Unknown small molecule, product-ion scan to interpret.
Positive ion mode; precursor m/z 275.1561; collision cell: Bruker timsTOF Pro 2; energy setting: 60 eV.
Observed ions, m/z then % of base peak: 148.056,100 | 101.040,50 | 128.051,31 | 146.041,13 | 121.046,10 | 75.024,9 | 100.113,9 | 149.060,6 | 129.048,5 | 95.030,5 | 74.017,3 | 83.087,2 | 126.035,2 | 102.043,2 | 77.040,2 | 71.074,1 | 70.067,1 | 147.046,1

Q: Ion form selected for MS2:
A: [M+H]+
Q: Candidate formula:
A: C16H19FN2O
Q: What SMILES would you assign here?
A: CC(C)C1(NC(=O)Cc2c[nH]c3cc(F)ccc23)CC1
